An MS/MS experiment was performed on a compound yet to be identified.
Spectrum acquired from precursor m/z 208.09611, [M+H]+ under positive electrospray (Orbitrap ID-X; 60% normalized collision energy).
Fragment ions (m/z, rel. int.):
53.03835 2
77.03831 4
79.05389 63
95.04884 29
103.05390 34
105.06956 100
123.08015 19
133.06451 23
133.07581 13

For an [M+H]+ ion, the uncharged species has mass 208.09611 - 1.0073 = 207.0888 Da.
Formula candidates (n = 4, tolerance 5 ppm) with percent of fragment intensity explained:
C6H14ClN5O +0.7 ppm, 1%
C5H14N5O2P +1.6 ppm, 78%
C9H15F2NS -2.4 ppm, 23%
C11H13NO3 -3.4 ppm, 95%
The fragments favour C11H13NO3 (-3.4 ppm; RDBE 6).
Identify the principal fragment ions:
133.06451 C9H9O+, loss of glycine (C2H5NO2)
105.06956 C8H9+, loss of C3H5NO3
103.05390 C8H7+, loss of C3H7NO3
77.03831 C6H5+, loss of C5H9NO3; phenyl
Annotated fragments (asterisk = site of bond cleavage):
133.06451 *C(=O)c1ccc(C)c(C)c1
105.06956 *c1ccc(C)c(C)c1
103.05390 *c1ccc(C)c(C)c1
Annotated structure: 3,4-Dimethylhippuric acid (C11H13NO3), O=C(NCC(=O)O)c1ccc(C)c(C)c1
